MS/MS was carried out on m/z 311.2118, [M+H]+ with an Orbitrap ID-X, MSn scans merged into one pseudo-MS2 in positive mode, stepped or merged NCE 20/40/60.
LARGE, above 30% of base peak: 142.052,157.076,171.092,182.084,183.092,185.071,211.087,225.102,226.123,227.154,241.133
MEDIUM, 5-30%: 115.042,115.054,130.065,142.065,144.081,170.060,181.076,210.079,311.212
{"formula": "C20H26N2O", "smiles": "CCCCCNc1c2c(nc3ccccc13)CC(C)(C)CC2=O", "name": "3,3-dimethyl-9-(pentylamino)-3,4-dihydro-1(2H)-acridinone"}
